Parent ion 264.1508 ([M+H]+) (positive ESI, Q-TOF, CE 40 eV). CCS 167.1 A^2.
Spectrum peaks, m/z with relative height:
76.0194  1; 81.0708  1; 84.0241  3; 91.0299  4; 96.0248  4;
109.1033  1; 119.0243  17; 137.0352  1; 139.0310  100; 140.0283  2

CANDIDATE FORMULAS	C14H18FN3O (+0.5 ppm), C11H19F2N3O2 (-3.8 ppm), C9H18F5N3 (+5.5 ppm); 10 CHNOPSFCl formulas within 10 ppm
FORMULA	C14H18FN3O
FRAGMENTS	139.0310 C6H4FN2O+, 119.0243 C6H3N2O+, 96.0248 C5H3FN+
RDBE	7
SMILES	O=C(Nc1ccc(F)nc1)N1CC2(CCCCC2)C1
